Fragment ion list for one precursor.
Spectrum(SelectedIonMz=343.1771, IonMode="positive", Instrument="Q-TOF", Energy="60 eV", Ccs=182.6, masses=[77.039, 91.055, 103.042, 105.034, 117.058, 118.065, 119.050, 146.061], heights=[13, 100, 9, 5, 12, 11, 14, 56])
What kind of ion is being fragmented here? [M+H]+. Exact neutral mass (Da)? 342.1692. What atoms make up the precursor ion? C18H23N4O3+. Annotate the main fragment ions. 146.061 C9H8NO+, 119.050 C8H7O+, 118.065 C8H8N+, 117.058 C8H7N+, 105.034 C7H5O+, 103.042 C7H5N+, 91.055 C7H7+, 77.039 C6H5+. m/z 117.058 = C8H7N+. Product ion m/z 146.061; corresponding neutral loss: C9H15N3O2. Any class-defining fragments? 91.055 = benzyl/tropylium, 77.039 = phenyl. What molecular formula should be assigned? C18H22N4O3. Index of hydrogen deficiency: 10. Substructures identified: methoxy; secondary amine; nitrile; benzene ring; pyrazole. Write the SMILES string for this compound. CCn1cc(OC2COCC2NCc2ccc(OC)c(C#N)c2)cn1.
